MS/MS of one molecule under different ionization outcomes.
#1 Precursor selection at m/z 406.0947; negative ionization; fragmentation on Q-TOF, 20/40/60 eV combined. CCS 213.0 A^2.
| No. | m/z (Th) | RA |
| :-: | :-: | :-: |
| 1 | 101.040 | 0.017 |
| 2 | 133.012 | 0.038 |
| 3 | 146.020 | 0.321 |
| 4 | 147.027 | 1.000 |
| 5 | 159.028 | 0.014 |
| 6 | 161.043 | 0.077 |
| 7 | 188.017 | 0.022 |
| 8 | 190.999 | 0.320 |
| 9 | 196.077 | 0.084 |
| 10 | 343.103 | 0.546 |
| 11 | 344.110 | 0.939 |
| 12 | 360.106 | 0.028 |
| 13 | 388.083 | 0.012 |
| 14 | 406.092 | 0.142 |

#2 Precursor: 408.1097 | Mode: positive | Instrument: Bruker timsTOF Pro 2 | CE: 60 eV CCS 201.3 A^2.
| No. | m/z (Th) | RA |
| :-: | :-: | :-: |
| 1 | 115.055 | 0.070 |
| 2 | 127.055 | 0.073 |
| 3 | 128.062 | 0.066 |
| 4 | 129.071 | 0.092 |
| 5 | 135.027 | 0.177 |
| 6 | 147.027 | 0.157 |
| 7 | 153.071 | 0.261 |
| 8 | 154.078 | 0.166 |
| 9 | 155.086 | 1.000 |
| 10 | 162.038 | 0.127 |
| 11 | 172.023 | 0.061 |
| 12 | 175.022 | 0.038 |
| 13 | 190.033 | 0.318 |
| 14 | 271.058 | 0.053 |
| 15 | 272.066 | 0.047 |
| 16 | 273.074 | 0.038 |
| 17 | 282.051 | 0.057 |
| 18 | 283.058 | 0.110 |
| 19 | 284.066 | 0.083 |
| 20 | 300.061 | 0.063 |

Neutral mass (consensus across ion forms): 407.1020 from 406.0947 as [M-H]-; 407.1024 from 408.1097 as [M+H]+
Which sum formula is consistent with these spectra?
C23H21NO2S2
Assign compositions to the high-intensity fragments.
from the [M-H]- precursor, 344.110 C22H18NOS-; 343.103 C22H17NOS-; 190.999 C10H7S2-; 147.027 C9H7S-; 146.020 C9H6S-
Structure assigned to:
3-(methanesulfinylmethyl)-N-[1-(naphthalen-2-yl)ethyl]-1-benzothiophene-2-carboxamide
Report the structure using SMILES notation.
CC(NC(=O)c1sc2ccccc2c1CS(C)=O)c1ccc2ccccc2c1
